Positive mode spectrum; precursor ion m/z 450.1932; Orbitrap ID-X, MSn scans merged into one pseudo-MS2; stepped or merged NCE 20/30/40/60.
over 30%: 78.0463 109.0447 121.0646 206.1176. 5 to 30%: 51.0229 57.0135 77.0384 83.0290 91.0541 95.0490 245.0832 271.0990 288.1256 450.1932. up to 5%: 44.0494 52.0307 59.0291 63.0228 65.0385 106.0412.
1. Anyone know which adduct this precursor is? [M+H]+
2. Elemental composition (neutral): C24H24FN5O3
3. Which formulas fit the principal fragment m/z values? 288.1256 C14H15FN5O+, 245.0832 C12H10FN4O+, 206.1176 C12H16NO2+, 121.0646 C8H9O+, 109.0447 C7H6F+
4. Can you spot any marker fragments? 121.0646 = methoxybenzyl, 109.0447 = fluorobenzyl, 91.0541 = benzyl/tropylium, 77.0384 = phenyl
5. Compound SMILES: COc1ccc(CCC(=O)NCCn2ncc3c(=O)n(Cc4ccccc4F)cnc32)cc1
